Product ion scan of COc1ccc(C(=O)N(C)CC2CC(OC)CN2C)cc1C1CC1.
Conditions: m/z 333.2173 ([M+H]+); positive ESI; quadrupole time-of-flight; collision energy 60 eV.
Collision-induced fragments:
w, below 5% at m/z 81.0582 [C5H7N+]	94.0656 [C6H8N+]	128.0624 [C10H8+]	145.0654 [C10H9O+].
m, 5-30% at m/z 77.0397 [C6H5+]	78.0471 [C6H6+]	79.0546 [C6H7+]	96.0815 [C6H10N+]	103.0550 [C8H7+]	107.0501 [C7H7O+]	117.0704 [C9H9+]	128.1079 [C7H14NO+]	147.0811 [C10H11O+]	173.0607 [C11H9O2+].
s, above 30% of base peak at m/z 91.0549 [C7H7+]	104.0627 [C8H8+]	115.0548 [C9H7+]	131.0497 [C9H7O+]	132.0576 [C9H8O+]	175.0762 [C11H11O2+].
CCS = 184.3
